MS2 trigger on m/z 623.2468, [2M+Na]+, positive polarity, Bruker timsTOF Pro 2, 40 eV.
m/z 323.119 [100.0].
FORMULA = C14H18F2N2O3
